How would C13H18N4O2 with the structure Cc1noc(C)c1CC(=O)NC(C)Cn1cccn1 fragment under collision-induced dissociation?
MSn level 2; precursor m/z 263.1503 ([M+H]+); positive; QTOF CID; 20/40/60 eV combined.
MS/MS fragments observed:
abundant (over 30%) | 195.113 [C10H15N2O2+]
less abundant (5 to 30%) | 68.050 [C4H6N+],110.061 [C6H8NO+],263.151 [C13H19N4O2+]
low abundance (up to 5%) | 82.066 [C5H8N+],109.076 [C6H9N2+],126.091,137.072 [C7H9N2O+]
CCS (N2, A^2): 160.6
